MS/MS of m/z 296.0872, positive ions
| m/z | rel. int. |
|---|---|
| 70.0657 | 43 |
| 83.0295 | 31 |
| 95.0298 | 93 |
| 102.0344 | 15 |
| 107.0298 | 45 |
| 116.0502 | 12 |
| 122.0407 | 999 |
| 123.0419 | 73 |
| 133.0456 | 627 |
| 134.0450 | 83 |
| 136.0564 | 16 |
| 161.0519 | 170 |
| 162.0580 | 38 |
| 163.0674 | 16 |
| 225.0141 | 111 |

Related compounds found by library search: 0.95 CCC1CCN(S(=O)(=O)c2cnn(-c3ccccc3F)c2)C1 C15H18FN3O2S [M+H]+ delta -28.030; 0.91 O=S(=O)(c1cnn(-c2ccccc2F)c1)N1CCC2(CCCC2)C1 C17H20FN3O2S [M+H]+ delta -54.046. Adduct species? [M+H]+. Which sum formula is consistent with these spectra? C13H14FN3O2S. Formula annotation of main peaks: 225.0141 C9H6FN2O2S+; 161.0519 C9H6FN2+; 95.0298 C6H4F+; 70.0657 C4H8N+. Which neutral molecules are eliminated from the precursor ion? C4H9N (pyrrolidine) to 225.0141. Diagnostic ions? 70.0657 = pyrrolinium (proline/pyrrolidine immonium). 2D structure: O=S(=O)(c1cnn(-c2ccccc2F)c1)N1CCCC1. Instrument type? Bruker timsTOF Pro 2. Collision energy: 40 eV. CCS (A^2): 164.4.
